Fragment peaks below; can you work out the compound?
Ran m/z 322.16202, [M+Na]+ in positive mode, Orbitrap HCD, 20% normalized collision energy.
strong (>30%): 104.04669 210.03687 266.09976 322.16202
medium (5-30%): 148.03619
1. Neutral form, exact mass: 299.1733
2. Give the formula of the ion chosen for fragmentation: C15H25NNaO5+
3. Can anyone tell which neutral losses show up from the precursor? C4H8 (butene) to 266.09976
4. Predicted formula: C15H25NO5
5. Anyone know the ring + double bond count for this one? 4
6. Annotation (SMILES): CC(C)(C)OC(=O)NC1(C(=O)OC(C)(C)C)C=CC(O)C1
